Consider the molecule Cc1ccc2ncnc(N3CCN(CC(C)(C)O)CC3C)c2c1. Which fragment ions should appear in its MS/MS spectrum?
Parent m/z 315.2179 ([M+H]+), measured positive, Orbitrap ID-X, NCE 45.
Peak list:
m/z 97.0756|0.07 = C5H9N2+, 145.0756|0.26 = C9H9N2+, 156.1379|0.07 = C9H18NO+, 159.0913|0.20, 186.1022|1.00 = C11H12N3+, 200.1180|0.16 = C12H14N3+, 226.1337|0.06 = C14H16N3+, 315.2178|0.14 = C18H27N4O+
